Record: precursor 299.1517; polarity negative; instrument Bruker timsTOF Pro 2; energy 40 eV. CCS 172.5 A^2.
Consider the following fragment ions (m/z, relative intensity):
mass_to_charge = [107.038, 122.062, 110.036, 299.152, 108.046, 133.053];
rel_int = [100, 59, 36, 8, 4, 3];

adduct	[M-H]-
neutral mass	300.1586
fragments	122.062 C7H8NO-; 110.036 C4H4N3O-; 108.046 C6H6NO-
formula	C16H20N4O2
rdbe	9
smiles	c1(NC2CCN(C(=O)c3cc[nH]n3)CC2)cccc(OC)c1
name	N-(3-methoxyphenyl)-1-(1H-pyrazole-3-carbonyl)piperidin-4-amine
